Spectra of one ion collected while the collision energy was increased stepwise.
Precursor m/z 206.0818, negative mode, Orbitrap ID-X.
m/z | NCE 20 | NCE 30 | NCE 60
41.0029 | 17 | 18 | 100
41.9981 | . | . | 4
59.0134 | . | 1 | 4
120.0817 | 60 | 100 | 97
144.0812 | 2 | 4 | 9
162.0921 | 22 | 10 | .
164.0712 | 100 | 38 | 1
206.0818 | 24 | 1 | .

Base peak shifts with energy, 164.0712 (C9H10NO2-) first, then 41.0029 (C2HO-) at the top of the ramp.
Adduct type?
[M-H]-
Fragment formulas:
164.0712 C9H10NO2-, 162.0921 C10H12NO-, 120.0817 C8H10N-, 41.0029 C2HO-
MolecularFormula:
C11H13NO3
Assigned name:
2-acetamido-3,5-dimethylbenzoic acid
Putative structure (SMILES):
CC(=O)Nc1c(C)cc(C)cc1C(=O)O
